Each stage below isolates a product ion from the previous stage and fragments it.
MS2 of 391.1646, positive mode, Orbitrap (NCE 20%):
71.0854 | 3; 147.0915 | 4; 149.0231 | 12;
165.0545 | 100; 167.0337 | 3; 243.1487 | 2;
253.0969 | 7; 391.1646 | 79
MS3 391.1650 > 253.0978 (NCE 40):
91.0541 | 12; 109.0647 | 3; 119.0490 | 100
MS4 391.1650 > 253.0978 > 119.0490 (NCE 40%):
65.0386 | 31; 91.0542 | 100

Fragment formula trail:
C23H23N2O4+ -(C8H10O2)-> C15H13N2O2+ -(C7H6N2O)-> C8H7O+
Q: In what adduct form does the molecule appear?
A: [M+H]+
Q: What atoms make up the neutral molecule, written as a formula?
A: C23H22N2O4
Q: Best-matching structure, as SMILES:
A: COc1cccc(OC)c1C(=O)Nc1cccc(NC(=O)c2ccccc2C)c1
Q: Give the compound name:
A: 2,6-dimethoxy-N-{3-[(2-methylbenzoyl)amino]phenyl}benzamide
